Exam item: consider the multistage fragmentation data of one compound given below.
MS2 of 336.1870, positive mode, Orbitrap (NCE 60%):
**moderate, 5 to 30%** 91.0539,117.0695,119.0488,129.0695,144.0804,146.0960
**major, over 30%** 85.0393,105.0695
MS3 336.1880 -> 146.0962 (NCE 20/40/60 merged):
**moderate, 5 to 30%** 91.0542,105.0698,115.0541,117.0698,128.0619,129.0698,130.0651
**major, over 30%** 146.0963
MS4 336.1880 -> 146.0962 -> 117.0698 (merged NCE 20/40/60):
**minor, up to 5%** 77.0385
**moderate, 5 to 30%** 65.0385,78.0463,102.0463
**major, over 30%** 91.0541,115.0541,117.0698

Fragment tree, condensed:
C18H24F2N3O+ -(C8H12F2N2O)-> C10H12N+ -(CH3N)-> C9H9+
1. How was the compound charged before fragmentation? [M+H]+
2. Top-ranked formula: C18H23F2N3O
3. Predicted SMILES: O=C(NCC1Cc2ccccc2CN1)N1CCC2(CC1)CC2(F)F
